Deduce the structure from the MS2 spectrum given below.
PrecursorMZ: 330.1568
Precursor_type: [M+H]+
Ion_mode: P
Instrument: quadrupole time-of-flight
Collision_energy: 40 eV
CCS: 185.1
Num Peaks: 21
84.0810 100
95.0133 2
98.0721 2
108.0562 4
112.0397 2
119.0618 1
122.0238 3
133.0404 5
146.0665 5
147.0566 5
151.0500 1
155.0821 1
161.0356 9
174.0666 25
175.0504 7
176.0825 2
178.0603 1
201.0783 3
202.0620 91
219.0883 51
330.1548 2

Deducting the [M+H]+ adduct from the precursor gives 330.1568 - 1.0073 = 329.1495 Da.
Of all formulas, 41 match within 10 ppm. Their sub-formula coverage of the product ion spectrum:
C8H21ClFN9O2 +1.4 ppm, 95%
C16H19N5O3 +2.2 ppm, 100%
C11H20ClN9O +4.8 ppm, 92%
C14H18F3N5O +9.7 ppm, 96%
Anyone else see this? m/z 161.0356 fits C8H5N2O2+ from C16H19N5O3 but nothing from C14H18F3N5O.
Chosen: C16H19N5O3. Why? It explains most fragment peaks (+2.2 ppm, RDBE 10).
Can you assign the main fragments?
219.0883 C10H11N4O2+, loss of C6H9NO
202.0620 C10H8N3O2+, loss of C6H12N2O
175.0504 C9H7N2O2+, loss of C7H13N3O
174.0666 C9H8N3O+, loss of C7H12N2O2
161.0356 C8H5N2O2+, loss of C8H15N3O
147.0566 C8H7N2O+, loss of C8H13N3O2
84.0810 C5H10N+, loss of C11H10N4O3
The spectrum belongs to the C16H19N5O3 compound c1cc(C(=O)NC2CCCCNC2=O)cn(-c2cnn(C)c2)c1=O.
